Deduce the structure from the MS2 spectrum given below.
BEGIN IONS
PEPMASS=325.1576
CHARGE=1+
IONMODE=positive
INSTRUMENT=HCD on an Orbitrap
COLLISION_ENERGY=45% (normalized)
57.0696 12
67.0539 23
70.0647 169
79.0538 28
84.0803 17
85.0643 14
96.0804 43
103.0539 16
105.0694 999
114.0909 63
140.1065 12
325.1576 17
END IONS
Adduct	[M+H]+
Formula	C16H24N2O3S
Smiles	O=S(=O)(CCc1ccccc1)NC1CN(C2CCOCC2)C1
